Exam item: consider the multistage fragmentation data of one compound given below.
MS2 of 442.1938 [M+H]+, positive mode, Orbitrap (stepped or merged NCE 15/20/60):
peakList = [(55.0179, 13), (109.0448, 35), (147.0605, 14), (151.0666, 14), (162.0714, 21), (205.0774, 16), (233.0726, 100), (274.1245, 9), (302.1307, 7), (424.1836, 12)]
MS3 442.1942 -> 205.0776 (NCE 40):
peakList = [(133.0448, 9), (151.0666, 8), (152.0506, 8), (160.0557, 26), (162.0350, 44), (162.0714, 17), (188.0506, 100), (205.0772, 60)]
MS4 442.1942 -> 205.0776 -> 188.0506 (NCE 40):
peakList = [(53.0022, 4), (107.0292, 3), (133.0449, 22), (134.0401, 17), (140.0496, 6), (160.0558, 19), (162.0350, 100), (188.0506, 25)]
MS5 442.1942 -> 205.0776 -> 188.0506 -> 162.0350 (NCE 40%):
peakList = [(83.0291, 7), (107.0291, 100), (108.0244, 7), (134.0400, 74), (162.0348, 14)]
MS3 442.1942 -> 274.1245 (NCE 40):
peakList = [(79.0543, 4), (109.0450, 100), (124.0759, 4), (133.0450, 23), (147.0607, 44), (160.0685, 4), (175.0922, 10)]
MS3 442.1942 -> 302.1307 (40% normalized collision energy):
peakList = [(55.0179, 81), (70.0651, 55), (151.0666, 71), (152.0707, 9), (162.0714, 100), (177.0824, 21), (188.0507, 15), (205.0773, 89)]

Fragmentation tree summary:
C24H26F2N3O3+ -(C13H16FNO2)-> C11H10FN2O+ -(H3N)-> C11H7FNO+ -(C2H2)-> C9H5FNO+
Which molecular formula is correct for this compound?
C24H25F2N3O3
Predicted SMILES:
Cc1cc(-c2noc(CCC(=O)N3CCCC3CC(O)c3ccc(F)cc3)n2)ccc1F
